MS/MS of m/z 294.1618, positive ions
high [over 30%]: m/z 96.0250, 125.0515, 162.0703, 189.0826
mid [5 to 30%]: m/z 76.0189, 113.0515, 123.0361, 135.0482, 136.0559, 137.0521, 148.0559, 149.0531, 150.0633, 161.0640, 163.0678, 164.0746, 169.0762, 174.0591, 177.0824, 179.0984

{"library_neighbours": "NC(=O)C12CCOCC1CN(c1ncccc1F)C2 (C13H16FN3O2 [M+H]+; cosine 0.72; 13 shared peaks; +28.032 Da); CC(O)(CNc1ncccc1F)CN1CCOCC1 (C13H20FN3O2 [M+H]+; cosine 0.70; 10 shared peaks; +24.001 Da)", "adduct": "[M+H]+", "formula": "C15H20FN3O2", "precursor_ion": "C15H21FN3O2+", "fragments": "162.0703 C10H9FN+; 125.0515 C6H6FN2+; 96.0250 C5H3FN+", "smiles": "CC1CN(c2ncccc2F)CC1C(=O)N1CCOCC1", "instrument": "Bruker timsTOF Pro 2", "collision_energy": "60 eV", "ccs": "164.5"}
